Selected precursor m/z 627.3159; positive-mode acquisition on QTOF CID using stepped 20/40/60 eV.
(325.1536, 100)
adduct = [2M+Na]+
formula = C17H22N2O3
